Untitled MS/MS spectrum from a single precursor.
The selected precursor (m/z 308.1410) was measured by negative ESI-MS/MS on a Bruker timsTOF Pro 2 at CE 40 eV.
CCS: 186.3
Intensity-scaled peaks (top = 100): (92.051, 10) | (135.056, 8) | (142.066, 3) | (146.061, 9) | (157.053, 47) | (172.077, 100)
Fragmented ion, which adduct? [M-H]-. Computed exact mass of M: 309.1477. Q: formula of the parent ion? C18H18N3O2-. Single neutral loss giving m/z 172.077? C7H8N2O. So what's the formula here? C18H19N3O2. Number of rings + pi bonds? 11. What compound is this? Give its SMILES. Cc1ccc(C(=O)NC(C)c2ccc3c(c2)CC(=O)N3C)cn1.
